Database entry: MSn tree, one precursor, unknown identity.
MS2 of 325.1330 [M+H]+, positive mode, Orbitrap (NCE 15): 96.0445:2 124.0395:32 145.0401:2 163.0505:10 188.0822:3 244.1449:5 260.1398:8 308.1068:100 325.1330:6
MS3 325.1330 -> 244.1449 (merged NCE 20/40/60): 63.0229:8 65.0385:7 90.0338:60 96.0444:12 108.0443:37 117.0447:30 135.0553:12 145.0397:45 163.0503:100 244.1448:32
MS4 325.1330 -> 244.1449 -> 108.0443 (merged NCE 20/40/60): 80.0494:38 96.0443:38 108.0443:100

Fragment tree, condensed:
C14H21N4O3S+ -(H3NO2S)-> C14H18N3O+
1. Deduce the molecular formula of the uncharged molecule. C14H20N4O3S
2. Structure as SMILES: CC(C)CCN(C)C(=O)c1nc(S(N)(=O)=O)c2ccccn12
